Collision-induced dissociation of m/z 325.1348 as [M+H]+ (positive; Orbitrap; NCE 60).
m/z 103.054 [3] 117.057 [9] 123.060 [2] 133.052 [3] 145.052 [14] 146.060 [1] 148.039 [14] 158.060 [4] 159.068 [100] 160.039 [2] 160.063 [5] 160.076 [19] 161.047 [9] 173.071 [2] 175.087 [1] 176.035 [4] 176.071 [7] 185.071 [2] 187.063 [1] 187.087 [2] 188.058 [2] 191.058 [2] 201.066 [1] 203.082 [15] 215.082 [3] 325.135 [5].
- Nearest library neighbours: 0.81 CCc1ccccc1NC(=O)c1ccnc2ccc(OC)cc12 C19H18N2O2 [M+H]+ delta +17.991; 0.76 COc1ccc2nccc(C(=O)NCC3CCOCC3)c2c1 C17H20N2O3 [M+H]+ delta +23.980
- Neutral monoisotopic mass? 324.1274
- Formula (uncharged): C19H17FN2O2
- Which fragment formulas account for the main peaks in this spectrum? 203.082 C11H11N2O2+; 160.076 C10H10NO+; 159.068 C10H9NO+
- In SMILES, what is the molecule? COc1ccc2nccc(C(=O)NCCc3ccc(F)cc3)c2c1
